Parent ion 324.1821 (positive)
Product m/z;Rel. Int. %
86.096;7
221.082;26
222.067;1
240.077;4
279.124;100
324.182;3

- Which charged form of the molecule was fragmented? [M+H]+
- Possible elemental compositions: C18H21N5O (+0.7 ppm), C10H22F5N5O (+1.2 ppm), C15H30FNOS2 (-1.4 ppm), C18H29NS2 (+2.1 ppm), C15H22FN5O2 (-2.9 ppm); 11 CHNOPSFCl formulas within 5 ppm
- Formula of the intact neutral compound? C18H21N5O
- Main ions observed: 279.124 C16H15N4O+, 221.082 C13H9N4+, 86.096 C5H12N+
- So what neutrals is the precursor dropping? C2H7N (dimethylamine or ethylamine) to 279.124
- Give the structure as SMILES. c12nc(-c3ccncc3)[nH]c1cccc2C(=O)NC(C)CN(C)C
- MS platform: Orbitrap ID-X
- Which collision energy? 30% (normalized)
